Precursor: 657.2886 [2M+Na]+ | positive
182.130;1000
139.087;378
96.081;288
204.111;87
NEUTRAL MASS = 317.1488
FORMULA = C15H19N5O3
FRAGMENTS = 182.130 C9H16N3O+; 139.087 C7H11N2O+; 96.081 C6H10N+
SMILES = O=C1NCCN1C1CCN(Cc2nc(-c3ccoc3)no2)CC1
INSTRUMENT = Bruker timsTOF Pro 2
COLLISION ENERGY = 60 eV
CCS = 234.8
